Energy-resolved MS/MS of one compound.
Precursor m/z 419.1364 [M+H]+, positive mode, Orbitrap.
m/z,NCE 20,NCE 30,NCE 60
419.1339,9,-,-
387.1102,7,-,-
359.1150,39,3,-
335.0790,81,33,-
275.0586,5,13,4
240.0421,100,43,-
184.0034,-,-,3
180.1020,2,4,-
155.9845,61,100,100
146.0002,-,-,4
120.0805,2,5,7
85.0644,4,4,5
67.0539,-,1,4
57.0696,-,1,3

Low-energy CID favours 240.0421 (C11H11ClNO3+), whereas high-energy CID favours 155.9845 (C6H3ClNO2+).
FRAGMENTS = 359.1150 C19H20ClN2O3+; 335.0790 C16H16ClN2O4+; 275.0586 C14H12ClN2O2+; 240.0421 C11H11ClNO3+; 155.9845 C6H3ClNO2+
FORMULA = C21H23ClN2O5
SMILES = COC(=O)C(Cc1ccccc1)NC(=O)c1cnc(OC2CCOCC2)c(Cl)c1
